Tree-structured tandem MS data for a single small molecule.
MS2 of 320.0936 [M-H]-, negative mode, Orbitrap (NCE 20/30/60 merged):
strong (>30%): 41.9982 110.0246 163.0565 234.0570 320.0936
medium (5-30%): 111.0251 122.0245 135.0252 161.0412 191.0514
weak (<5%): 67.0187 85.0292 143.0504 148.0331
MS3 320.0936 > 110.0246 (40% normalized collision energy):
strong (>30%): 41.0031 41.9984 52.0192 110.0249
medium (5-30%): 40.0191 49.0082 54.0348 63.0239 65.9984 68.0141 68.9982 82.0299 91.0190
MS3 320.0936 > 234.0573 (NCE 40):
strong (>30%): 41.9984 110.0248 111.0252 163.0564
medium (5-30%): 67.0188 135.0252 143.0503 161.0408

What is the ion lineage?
C16H15FNO5- -(C11H11FO3)-> C5H4NO2-
C16H15FNO5- -(C4H6O2)-> C12H9FNO3-
formula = C16H16FNO5
smiles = CC(CC(=O)O)NC(=O)c1ccc(COc2ccc(F)cc2)o1
